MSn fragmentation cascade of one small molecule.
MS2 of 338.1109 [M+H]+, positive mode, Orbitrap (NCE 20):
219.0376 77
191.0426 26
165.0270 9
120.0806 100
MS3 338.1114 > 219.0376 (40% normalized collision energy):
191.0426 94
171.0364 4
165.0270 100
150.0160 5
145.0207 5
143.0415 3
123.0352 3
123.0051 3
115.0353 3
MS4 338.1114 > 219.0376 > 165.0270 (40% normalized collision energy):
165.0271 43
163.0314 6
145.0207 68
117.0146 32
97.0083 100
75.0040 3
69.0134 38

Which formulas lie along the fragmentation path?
C16H15F3N3O2+ -(C8H9N)-> C8H6F3N2O2+ -(C3H2O)-> C5H4F3N2O+
Formula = C16H14F3N3O2
Smiles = C1c2ccccc2CN1C(=O)C(C)n1nc(C(F)(F)F)ccc1=O
